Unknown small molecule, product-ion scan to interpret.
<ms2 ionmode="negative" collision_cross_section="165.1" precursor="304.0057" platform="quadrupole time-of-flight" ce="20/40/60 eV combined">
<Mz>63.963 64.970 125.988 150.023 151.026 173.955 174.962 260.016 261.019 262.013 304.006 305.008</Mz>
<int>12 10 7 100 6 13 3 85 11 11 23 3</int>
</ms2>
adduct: [M-H]-
formula: C11H12ClNO5S
smiles: O=C(O)c1ccc(Cl)c(S(=O)(=O)N2CCOCC2)c1
